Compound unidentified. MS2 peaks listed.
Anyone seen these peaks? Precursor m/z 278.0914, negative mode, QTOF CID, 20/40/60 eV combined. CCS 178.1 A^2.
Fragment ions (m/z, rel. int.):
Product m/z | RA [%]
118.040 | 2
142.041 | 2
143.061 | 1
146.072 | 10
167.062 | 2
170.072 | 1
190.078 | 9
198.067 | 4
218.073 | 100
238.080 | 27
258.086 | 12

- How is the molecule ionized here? [M-H]-
- Neutral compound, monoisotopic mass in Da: 279.0995
- What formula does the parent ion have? C11H12F4N3O-
- What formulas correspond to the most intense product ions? 258.086 C11H11F3N3O-; 238.080 C11H10F2N3O-; 218.073 C11H9FN3O-; 190.078 C10H9FN3-; 146.072 C8H8N3-
- Which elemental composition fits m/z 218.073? C11H9FN3O-
- So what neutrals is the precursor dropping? FH (hydrogen fluoride) to 258.086
- Neutral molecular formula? C11H13F4N3O
- What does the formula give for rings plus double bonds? 5
- Contained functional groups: amide, pyrazole
- Tentative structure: O=C(NCC(F)(F)C(F)F)c1[nH]nc2c1CCCC2
- Compound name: N-(2,2,3,3-tetrafluoropropyl)-4,5,6,7-tetrahydro-2H-indazole-3-carboxamide
